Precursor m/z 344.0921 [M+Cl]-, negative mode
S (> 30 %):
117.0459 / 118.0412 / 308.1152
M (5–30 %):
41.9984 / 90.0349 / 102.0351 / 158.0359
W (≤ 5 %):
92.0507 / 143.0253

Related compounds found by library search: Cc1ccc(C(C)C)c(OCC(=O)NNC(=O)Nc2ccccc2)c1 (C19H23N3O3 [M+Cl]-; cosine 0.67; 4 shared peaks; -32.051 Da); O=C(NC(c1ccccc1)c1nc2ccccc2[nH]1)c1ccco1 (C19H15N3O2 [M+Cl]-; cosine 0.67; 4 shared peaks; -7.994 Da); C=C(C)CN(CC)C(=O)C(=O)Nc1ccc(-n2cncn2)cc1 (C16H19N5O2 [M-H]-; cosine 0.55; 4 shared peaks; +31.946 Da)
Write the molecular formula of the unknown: C16H15N5O2
What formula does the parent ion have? C16H15ClN5O2-
Does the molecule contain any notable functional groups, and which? amide, methoxy, benzene ring
Q: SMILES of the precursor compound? c1ccc(OC)c(C=NNC(=O)Cn2nc3ccccc3n2)c1
Title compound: 2-(2H-benzotriazol-2-yl)-N'-[(E)-(2-methoxyphenyl)methylidene]acetohydrazide
Instrument: Orbitrap ID-X, MSn scans merged into one pseudo-MS2
Collision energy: NCE 15/20/40/60 merged
